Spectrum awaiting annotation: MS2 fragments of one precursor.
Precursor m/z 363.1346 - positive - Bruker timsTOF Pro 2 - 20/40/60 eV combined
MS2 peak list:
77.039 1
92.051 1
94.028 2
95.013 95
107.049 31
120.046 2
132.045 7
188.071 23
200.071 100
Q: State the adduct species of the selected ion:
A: [M+H]+
Q: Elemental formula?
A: C21H18N2O4
Q: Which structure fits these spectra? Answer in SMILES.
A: O=C(Nc1ccc(CNC(=O)C2Cc3ccccc3O2)cc1)c1ccco1
Q: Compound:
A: N-{[4-(furan-2-amido)phenyl]methyl}-2,3-dihydro-1-benzofuran-2-carboxamide
